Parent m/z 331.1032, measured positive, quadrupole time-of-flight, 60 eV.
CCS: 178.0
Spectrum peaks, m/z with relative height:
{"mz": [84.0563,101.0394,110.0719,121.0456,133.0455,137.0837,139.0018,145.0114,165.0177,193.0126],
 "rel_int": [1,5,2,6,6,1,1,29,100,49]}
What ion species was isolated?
[M+H]+
Candidate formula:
C16H15FN4OS
Identify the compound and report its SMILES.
Cc1c(C(=O)N2CCn3c(C)nnc3C2)sc2cccc(F)c12
Can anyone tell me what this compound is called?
7-(4-fluoro-3-methyl-1-benzothiophene-2-carbonyl)-3-methyl-5H,6H,7H,8H-[1,2,4]triazolo[4,3-a]pyrazine
